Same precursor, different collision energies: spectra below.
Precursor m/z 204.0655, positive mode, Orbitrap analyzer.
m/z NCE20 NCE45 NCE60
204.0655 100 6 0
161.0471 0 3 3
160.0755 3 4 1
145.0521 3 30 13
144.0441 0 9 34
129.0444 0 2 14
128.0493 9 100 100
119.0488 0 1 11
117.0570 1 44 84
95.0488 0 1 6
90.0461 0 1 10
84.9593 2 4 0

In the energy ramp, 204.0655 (C11H10NO3+) starts as the base peak and 128.0493 (C9H6N+) ends as it.
1. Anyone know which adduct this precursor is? [M+H]+
2. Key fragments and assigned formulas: 145.0521 C9H7NO+; 144.0441 C9H6NO+; 128.0493 C9H6N+; 117.0570 C8H7N+
3. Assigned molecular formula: C11H9NO3
4. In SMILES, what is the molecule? COc1cnc2ccccc2c1C(=O)O
